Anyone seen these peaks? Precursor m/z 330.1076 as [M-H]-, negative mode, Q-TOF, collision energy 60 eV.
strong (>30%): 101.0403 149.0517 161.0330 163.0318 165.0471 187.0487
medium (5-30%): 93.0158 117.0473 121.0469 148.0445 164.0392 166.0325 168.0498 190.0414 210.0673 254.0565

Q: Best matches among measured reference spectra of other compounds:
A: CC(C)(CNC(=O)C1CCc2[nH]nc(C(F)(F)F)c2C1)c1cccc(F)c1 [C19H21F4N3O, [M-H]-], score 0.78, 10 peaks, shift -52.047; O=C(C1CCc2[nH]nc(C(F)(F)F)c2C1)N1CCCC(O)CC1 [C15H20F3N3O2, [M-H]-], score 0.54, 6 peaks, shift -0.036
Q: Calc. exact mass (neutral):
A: 331.1144
Q: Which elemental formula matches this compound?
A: C14H16F3N3O3
Q: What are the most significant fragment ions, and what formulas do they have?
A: 210.0673 C12H8N3O-, 187.0487 C8H6F3N2-, 161.0330 C6H4F3N2-, 149.0517 C8H6FN2-, 148.0445 C8H5FN2-
Q: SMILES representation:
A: COC(=O)C1(NC(=O)C2CCc3[nH]nc(C(F)(F)F)c3C2)CC1
